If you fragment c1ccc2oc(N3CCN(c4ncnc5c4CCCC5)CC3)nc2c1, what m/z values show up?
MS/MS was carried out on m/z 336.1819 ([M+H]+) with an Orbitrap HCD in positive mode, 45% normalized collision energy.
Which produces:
(148.087 m/z, 6), (159.066 m/z, 8), (161.071 m/z, 12), (176.118 m/z, 100), (187.086 m/z, 9), (202.134 m/z, 14), (227.129 m/z, 18), (336.183 m/z, 27)
